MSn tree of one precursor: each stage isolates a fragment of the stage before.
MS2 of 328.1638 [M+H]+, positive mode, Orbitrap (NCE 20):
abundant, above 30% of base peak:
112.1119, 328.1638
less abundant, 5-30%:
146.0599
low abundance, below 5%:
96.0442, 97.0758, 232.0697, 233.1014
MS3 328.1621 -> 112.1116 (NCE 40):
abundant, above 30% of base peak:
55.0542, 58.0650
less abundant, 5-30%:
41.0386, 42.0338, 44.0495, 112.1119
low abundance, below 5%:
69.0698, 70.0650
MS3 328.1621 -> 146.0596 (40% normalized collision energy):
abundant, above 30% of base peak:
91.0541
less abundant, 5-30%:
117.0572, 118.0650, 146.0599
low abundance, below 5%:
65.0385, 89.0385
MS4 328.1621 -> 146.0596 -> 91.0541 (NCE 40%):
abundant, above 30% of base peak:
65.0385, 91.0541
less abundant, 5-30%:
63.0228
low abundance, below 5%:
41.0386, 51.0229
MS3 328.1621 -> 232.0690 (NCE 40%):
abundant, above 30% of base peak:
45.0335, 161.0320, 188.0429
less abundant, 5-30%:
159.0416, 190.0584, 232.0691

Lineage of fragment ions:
C16H21F3N3O+ -(C9H7F3N2O)-> C7H14N+
C16H21F3N3O+ -(C7H13F3N2)-> C9H8NO+ -(C2HNO)-> C7H7+
formula: C16H20F3N3O
smiles: O=C(CN1CCCCCC1)NN=Cc1cccc(C(F)(F)F)c1
